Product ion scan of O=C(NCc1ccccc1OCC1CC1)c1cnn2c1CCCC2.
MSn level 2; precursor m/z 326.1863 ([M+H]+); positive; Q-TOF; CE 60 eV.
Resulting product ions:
77.039 (9)
79.055 (5)
81.045 (5)
91.055 (13)
94.065 (4)
103.055 (2)
105.070 (8)
107.050 (14)
108.032 (2)
121.040 (13)
121.075 (5)
123.092 (8)
131.050 (3)
133.065 (3)
135.092 (3)
149.071 (100)
166.098 (2)
Collision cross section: 182.1
